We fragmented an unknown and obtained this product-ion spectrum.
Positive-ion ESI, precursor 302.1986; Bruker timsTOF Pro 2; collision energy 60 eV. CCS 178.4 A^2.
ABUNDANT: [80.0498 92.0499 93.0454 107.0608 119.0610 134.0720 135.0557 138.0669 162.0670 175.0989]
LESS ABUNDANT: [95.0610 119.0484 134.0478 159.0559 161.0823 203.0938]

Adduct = [M+H]+
Fragments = 175.0989 C9H11N4+, 162.0670 C8H8N3O+, 134.0720 C7H8N3+
Formula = C16H23N5O
Rdbe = 8
Smiles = C(NC(=O)c1c(C)nn(C)c1-n1ccnc1C)C1CCCC1
